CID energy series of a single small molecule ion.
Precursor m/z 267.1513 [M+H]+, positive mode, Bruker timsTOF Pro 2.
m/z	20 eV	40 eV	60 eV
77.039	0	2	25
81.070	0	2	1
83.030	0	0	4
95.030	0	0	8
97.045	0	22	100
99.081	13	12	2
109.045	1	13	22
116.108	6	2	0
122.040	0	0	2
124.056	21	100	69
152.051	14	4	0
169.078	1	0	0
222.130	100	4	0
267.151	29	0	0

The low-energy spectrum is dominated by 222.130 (C13H17FNO+), the high-energy spectrum by 97.045 (C6H6F+).
What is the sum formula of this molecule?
C14H19FN2O2
Molecular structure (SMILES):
CC(NC(C(N)=O)c1ccc(F)cc1)C1CCCO1
Proper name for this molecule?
2-(4-fluorophenyl)-2-{[1-(oxolan-2-yl)ethyl]amino}acetamide
